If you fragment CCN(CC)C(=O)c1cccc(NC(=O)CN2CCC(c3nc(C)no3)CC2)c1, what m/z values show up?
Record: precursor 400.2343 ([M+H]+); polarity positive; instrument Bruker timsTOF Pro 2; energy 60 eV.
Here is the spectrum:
69.0452 (110, C3H5N2+), 80.0499 (104, C5H6N+), 81.0339 (58, C5H5O+), 81.0578 (25, C5H7N+), 83.0243 (175, C3H3N2O+), 83.0607 (97, C4H7N2+), 92.0500 (36, C6H6N+), 94.0653 (141, C6H8N+), 96.0814 (624, C6H10N+), 109.0765 (105, C6H9N2+), 110.0599 (26, C6H8NO+), 120.0446 (29, C7H6NO+), 123.0927 (70, C7H11N2+), 124.0760 (53, C7H10NO+), 137.0719 (999, C7H9N2O+), 139.0877 (38, C7H11N2O+), 180.1141 (998, C9H14N3O+)
Ion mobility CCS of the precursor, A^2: 202.7
